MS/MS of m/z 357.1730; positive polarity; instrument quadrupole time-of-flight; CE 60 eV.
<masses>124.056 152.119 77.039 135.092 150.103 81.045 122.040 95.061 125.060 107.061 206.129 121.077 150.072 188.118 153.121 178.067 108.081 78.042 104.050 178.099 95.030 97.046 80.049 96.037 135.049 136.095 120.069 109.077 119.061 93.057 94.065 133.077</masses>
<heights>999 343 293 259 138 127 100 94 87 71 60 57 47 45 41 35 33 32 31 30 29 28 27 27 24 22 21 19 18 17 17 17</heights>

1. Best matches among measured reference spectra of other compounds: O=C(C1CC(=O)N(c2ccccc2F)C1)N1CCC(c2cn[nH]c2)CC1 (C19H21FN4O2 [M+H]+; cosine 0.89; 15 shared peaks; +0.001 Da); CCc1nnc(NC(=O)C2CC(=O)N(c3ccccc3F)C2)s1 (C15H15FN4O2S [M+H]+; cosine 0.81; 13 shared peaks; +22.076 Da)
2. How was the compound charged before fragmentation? [M+H]+
3. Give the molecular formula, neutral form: C19H21FN4O2
4. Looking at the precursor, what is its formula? C19H22FN4O2+
5. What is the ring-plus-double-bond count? 11
6. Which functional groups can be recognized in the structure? amide, lactam, benzene ring, piperidine, pyrazole, aryl fluoride
7. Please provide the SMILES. O=C(C1CC(=O)N(c2ccccc2F)C1)N1CCC(c2ccn[nH]2)CC1
